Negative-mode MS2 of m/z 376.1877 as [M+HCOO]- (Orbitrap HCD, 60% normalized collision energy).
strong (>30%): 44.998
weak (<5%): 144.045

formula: C18H25N3O3
groups: lactam, urea, benzene ring, piperazine
smiles: CCOc1ccc(C2CC2NC(=O)N2CC(=O)N(C)C(C)C2)cc1
